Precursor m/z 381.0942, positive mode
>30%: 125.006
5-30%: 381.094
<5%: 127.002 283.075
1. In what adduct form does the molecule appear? [M+H]+
2. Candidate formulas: C17H20N2O4S2 (+1.2 ppm), C11H17ClF4N4O4 (-1.4 ppm), C11H22FO11P (-3.8 ppm), C12H18F2N6O2S2 (-8.3 ppm); 174 CHNOPSFCl formulas within 10 ppm
3. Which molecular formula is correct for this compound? C17H20N2O4S2
4. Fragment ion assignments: 125.006 C6H5OS+
5. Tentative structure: COc1ccc(S(=O)(=O)N2CCN(C(=O)c3sccc3C)CC2)cc1
6. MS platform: Bruker timsTOF Pro 2
7. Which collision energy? 20 eV
8. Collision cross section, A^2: 186.3
